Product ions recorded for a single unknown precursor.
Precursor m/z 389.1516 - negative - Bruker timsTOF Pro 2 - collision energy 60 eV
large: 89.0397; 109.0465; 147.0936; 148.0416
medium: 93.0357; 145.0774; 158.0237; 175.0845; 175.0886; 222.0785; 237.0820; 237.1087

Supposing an [M+HCOO]- ion, M works out to 389.1516 - 44.9982 = 344.1534 Da.
64 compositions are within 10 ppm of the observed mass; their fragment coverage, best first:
C19H21FN2O3 -0.6 ppm, 100%
C14H22ClFN6O +1.8 ppm, 96%
C13H22FN6O2P +2.3 ppm, 96%
C12H21FN8OS -2.6 ppm, 96%
C12H18F2N8O2 +3.8 ppm, 96%
Looks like C19H21FN2O3 is the answer: fragments fit, -0.6 ppm, RDBE 10.
Diagnostic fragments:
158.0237 C9H4NO2-, loss of C11H18FNO3
145.0774 C9H9N2-, loss of C11H13FO5
109.0465 C7H6F-, loss of C13H16N2O5
89.0397 C7H5-, loss of C13H17FN2O5
Annotated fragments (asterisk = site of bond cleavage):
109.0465 *c1cc(C)ccc1F
So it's CCNC(=O)COc1cccc(CNC(=O)c2cc(C)ccc2F)c1, which fits C19H21FN2O3.
